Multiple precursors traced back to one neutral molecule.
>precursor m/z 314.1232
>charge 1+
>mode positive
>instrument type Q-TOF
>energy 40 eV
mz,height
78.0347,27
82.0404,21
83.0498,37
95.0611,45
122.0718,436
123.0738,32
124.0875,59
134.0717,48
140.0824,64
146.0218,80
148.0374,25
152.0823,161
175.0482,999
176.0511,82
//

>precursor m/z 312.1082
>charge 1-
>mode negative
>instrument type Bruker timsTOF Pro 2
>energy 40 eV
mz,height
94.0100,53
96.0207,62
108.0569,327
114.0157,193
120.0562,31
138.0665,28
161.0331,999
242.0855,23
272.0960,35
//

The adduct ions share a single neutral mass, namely 313.1159 from 314.1232 as [M+H]+; 313.1155 from 312.1082 as [M-H]-.
Formula: C13H14F3N5O
Fragments: from the [M-H]- precursor, 272.0960 C13H11FN5O-; 161.0331 C6H4F3N2-; 120.0562 C6H6N3-; 108.0569 C5H6N3-; 96.0207 C3H2N3O-
Smiles: FC(F)(F)c1ccc(NCC2CCOC2c2ncn[nH]2)nc1
